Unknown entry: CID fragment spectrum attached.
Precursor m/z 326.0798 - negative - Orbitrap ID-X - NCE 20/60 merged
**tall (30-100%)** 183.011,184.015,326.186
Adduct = [M+Cl]-
Formula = C15H17NO5
Smiles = CC=CC(O)C1OC(=O)CC1Nc1ccc(C(=O)O)cc1
